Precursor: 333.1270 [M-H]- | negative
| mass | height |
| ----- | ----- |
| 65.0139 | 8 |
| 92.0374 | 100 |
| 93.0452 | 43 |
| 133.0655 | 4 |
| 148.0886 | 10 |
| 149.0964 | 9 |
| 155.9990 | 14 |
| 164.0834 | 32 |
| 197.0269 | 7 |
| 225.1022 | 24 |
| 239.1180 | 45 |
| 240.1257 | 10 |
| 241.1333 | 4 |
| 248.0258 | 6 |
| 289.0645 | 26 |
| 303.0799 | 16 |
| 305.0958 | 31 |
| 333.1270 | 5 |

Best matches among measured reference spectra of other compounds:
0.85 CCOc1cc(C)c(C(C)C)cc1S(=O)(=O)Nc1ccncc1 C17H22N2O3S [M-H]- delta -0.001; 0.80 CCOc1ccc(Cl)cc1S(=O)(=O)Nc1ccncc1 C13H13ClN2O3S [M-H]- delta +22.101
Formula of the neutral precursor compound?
C17H22N2O3S
Which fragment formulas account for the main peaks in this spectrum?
305.0958 C15H17N2O3S-, 93.0452 C5H5N2-, 92.0374 C5H4N2-
What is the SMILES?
CCOc1ccc(C(C)(C)C)cc1S(=O)(=O)Nc1ccncc1
Instrument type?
Orbitrap ID-X
CE:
NCE 60%
